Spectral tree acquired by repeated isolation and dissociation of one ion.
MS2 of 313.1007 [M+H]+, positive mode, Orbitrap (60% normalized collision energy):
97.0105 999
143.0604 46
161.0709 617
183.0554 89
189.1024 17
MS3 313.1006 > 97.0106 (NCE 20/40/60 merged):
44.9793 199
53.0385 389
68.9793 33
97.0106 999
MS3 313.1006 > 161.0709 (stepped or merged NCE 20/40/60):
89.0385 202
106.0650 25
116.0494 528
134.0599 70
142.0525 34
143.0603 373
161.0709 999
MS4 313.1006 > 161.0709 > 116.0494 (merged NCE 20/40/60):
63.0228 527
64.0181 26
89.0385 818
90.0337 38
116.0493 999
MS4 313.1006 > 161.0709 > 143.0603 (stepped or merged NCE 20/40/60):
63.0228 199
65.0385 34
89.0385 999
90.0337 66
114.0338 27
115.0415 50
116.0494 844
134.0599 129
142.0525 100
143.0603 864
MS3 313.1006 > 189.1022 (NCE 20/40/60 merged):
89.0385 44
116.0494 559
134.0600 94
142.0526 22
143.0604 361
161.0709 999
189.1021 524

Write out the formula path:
C17H17N2O2S+ -(C12H12N2O2)-> C5H5S+
C17H17N2O2S+ -(C8H8OS)-> C9H9N2O+ -(CH3NO)-> C8H6N+
C17H17N2O2S+ -(C8H8OS)-> C9H9N2O+ -(H2O)-> C9H7N2+
C17H17N2O2S+ -(C6H4OS)-> C11H13N2O+
Q: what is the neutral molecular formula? C17H16N2O2S. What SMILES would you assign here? CCOc1ccc2cccc(NC(=O)Cc3cccs3)c2n1.
